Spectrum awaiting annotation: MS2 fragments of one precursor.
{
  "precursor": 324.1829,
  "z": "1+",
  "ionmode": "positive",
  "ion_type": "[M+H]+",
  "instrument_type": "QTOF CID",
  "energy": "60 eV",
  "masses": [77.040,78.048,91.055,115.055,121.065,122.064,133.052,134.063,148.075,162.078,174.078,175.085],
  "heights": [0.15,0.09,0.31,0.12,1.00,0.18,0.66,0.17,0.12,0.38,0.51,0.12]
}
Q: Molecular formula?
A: C18H21N5O
Q: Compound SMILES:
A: COc1ccc(CC2CCCN2c2ncnc3c2cnn3C)cc1
Q: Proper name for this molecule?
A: 2-[(4-methoxyphenyl)methyl]-1-{1-methyl-1H-pyrazolo[3,4-d]pyrimidin-4-yl}pyrrolidine
